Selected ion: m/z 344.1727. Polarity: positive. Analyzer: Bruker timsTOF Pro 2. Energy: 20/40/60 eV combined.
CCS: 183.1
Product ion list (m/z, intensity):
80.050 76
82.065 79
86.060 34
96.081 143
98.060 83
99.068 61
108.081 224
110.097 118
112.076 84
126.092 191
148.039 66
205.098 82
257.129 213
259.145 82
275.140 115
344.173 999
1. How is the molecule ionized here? [M+H]+
2. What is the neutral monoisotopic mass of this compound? 343.1644
3. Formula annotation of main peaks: 257.129 C15H17N2O2+, 126.092 C7H12NO+, 108.081 C7H10N+
4. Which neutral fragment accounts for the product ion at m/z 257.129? C2H5N3O
5. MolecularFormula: C17H21N5O3
6. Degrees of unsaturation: 10
7. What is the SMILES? COc1cc(C#N)ccc1OCCN1CCC(O)(Cn2ccnn2)C1
